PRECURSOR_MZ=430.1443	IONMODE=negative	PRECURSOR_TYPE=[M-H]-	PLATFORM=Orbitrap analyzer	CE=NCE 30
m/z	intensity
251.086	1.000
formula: C21H25N3O5S
groups: methoxy; sulfonamide; urea; benzene ring; piperidine; pyrrolidine
smiles: COc1cc(NC(=O)N2CC3CC2CC3NS(=O)(=O)c2ccccc2)cc(OC)c1
